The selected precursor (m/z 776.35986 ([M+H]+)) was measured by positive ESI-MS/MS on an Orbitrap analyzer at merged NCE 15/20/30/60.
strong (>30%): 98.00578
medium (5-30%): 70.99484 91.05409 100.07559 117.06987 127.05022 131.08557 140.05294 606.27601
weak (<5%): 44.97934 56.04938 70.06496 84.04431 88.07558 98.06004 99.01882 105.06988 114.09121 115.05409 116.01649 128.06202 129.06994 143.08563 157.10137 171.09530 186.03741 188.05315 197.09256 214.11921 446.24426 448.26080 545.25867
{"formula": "C40H53N7O5S2", "fragments": "171.09530 C8H15N2S+, 140.05294 C7H10NS+, 131.08557 C10H11+, 129.06994 C10H9+, 117.06987 C9H9+, 100.07559 C5H10NO+, 98.00578 C4H4NS+, 91.05409 C7H7+", "class": "Organic acids and derivatives > Carboxylic acids and derivatives > Amino acids, peptides, and analogues", "name": "Cobicistat", "smiles": "CC(C)c1nc(CN(C)C(=O)NC(CCN2CCOCC2)C(=O)NC(CCC(Cc2ccccc2)NC(=O)OCc2cncs2)Cc2ccccc2)cs1"}
